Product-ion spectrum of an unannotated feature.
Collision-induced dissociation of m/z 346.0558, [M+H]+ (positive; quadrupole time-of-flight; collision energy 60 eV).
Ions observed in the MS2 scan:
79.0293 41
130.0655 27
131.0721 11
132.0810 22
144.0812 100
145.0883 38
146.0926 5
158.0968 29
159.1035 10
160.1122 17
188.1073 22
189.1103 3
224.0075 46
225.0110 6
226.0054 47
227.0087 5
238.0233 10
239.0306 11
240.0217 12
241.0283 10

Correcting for [M+H]+, the parent compound comes out at 346.0558 - 1.0073 = 345.0485 Da.
The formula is C16H16BrN3O (+2.5 ppm, RDBE 10).
Product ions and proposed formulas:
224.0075 C10H11BrN+, loss of C6H6N2O
188.1073 C12H14NO+, loss of C4H3BrN2
160.1122 C11H14N+, loss of C5H3BrN2O
158.0968 C11H12N+, loss of C5H5BrN2O
79.0293 C4H3N2+, loss of C12H14BrNO
Fragment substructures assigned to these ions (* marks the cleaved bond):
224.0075 *Cc1cc(Br)cc2c1N(*)CCC2
188.1073 *C(=O)N1CCCc2cc(*)cc(CC)c21
160.1122 *c1cc(CC)c2c(c1)CCCN2*
158.0968 *c1cc(CC)c2c(c1)CCCN2*
This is 6-bromo-8-ethyl-1-(pyrazine-2-carbonyl)-1,2,3,4-tetrahydroquinoline (C16H16BrN3O): CCc1cc(Br)cc2c1N(C(=O)c1cnccn1)CCC2
